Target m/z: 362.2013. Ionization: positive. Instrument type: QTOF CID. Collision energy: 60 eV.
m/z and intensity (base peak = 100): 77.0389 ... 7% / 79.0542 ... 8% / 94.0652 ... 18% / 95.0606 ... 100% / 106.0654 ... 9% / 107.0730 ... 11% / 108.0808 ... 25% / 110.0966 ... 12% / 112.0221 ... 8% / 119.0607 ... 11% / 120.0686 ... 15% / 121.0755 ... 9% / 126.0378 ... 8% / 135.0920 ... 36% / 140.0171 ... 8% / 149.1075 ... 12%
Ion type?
[M+H]+
What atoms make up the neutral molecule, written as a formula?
C18H27N5OS
What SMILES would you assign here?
Cc1cscc1NC(=O)N(C)CC1CCCN(C)C1c1cnn(C)c1
Structure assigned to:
1-methyl-1-{[(2R,3S)-1-methyl-2-(1-methyl-1H-pyrazol-4-yl)piperidin-3-yl]methyl}-3-(4-methylthiophen-3-yl)urea
